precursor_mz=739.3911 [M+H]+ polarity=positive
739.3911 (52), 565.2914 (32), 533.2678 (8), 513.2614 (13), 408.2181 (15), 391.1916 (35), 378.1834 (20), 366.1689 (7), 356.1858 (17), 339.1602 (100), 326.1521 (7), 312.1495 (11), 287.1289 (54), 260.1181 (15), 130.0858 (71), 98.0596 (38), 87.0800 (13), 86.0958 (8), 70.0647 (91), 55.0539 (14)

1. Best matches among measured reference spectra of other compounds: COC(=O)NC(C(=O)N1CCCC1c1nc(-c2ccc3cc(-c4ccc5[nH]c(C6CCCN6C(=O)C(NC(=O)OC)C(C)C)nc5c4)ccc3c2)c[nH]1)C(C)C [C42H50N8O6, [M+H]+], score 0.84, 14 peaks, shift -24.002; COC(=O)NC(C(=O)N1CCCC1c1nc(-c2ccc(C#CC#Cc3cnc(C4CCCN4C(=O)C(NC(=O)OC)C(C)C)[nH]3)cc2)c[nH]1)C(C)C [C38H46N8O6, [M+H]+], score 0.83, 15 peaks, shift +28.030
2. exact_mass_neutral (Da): 738.3853
3. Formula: C40H50N8O6
4. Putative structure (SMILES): COC(=O)NC(C(=O)N1CCCC1c1ncc(-c2ccc(-c3ccc(-c4cnc(C5CCCN5C(=O)C(NC(=O)OC)C(C)C)[nH]4)cc3)cc2)[nH]1)C(C)C
5. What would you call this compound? Daclatasvir
6. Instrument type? Orbitrap ID-X
7. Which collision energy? NCE 20/45/60 merged
